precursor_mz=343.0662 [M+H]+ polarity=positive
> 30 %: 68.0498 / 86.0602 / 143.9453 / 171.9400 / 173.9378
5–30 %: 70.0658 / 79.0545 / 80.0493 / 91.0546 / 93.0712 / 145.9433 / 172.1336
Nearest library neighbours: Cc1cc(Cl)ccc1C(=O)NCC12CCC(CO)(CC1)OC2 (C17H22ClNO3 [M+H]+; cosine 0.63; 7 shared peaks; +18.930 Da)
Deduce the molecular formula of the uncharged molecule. C14H19BrN2O3
Which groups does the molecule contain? amide, alcohol, pyrrolidine, aryl bromide
Annotation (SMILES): O=C(c1cc(Br)c[nH]1)N1CC(O)CC1C1CCCOC1
MS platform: Bruker timsTOF Pro 2
Collision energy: 60 eV
Collision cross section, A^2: 168.8
